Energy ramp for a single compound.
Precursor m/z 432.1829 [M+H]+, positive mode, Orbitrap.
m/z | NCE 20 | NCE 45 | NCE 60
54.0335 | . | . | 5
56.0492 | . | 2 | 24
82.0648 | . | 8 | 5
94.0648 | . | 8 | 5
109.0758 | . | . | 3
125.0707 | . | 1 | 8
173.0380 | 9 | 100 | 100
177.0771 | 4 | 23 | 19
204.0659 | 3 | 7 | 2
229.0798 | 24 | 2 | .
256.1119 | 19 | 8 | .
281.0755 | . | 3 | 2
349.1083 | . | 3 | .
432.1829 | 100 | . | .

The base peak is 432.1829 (C19H26N7O3S+) when the collision energy is low and 173.0380 (C6H9N2O2S+) when it is high.
Fragments	177.0771 C8H9N4O+; 173.0380 C6H9N2O2S+; 56.0492 C3H6N+
Formula	C19H25N7O3S
Smiles	Cc1nn(C)c(C)c1S(=O)(=O)N1CCC(COc2ccc3nnc(C4CC4)n3n2)C1
